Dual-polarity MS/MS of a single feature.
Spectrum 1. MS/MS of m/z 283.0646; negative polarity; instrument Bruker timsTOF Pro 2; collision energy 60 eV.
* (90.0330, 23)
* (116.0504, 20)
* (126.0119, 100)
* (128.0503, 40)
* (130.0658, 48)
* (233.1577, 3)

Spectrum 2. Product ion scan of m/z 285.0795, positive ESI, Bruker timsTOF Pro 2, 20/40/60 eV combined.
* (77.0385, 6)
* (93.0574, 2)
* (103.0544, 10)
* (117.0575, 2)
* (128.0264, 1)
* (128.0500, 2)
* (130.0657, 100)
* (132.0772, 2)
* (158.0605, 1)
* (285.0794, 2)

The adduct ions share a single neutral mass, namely 284.0719 from 283.0646 as [M-H]-, 284.0722 from 285.0795 as [M+H]+.
{"formula": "C16H13ClN2O", "fragments": "from the [M-H]- precursor, 130.0658 C9H8N-, 128.0503 C9H6N-, 126.0119 C6H5ClN-, 116.0504 C8H6N-, 90.0330 C6H4N-", "smiles": "O=C(Cc1c[nH]c2ccccc12)Nc1cccc(Cl)c1"}
